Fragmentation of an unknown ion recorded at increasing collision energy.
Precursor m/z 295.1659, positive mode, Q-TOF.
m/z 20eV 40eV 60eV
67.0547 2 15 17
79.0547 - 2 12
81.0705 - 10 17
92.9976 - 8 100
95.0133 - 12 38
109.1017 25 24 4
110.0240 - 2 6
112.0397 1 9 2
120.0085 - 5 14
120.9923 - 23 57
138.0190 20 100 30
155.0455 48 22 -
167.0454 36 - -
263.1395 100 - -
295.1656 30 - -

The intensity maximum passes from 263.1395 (C14H19N2O3+) at low energy to 92.9976 (C5HO2+) at high energy.
ADDUCT	[M+H]+
FRAGMENTS	263.1395 C14H19N2O3+; 167.0454 C7H7N2O3+; 155.0455 C6H7N2O3+; 138.0190 C6H4NO3+; 120.9923 C6HO3+; 120.0085 C6H2NO2+; 109.1017 C8H13+; 95.0133 C5H3O2+
FORMULA	C15H22N2O4
SMILES	C(OC)C1(CNC(=O)c2cc(C(N)=O)co2)CCCCC1
